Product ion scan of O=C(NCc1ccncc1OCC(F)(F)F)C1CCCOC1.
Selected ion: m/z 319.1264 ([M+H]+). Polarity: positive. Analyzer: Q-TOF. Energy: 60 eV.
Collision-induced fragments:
123.0557 : 100% <C6H7N2O+>
178.0478 : 95% <C7H7F3NO+>
95.0370 : 46% <C5H5NO+>
107.0607 : 42% <C6H7N2+>
80.0498 : 28% <C5H6N+>
122.0605 : 19% <C7H8NO+>
93.0576 : 18% <C6H7N+>
96.0444 : 16% <C5H6NO+>
